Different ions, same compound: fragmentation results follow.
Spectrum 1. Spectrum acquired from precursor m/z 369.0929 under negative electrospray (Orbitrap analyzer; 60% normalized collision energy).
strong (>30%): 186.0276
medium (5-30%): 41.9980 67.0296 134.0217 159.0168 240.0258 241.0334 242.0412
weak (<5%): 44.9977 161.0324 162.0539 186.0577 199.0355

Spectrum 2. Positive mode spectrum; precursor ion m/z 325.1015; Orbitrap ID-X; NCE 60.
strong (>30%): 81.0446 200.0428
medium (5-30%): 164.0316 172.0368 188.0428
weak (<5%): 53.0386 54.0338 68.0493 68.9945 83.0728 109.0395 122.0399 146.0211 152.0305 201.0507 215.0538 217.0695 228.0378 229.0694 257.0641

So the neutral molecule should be 324.0947 from 369.0929 as [M+HCOO]-, 324.0942 from 325.1015 as [M+H]+.
What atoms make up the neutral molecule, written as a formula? C13H11F3N6O. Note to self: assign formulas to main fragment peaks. from the [M+H]+ precursor, 215.0538 C8H6F3N4+; 200.0428 C8H5F3N3+; 188.0428 C7H5F3N3+; 109.0395 C5H5N2O+; 81.0446 C4H5N2+. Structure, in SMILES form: O=C(Cn1ccnc1)NCc1nnc2cc(C(F)(F)F)ccn12.
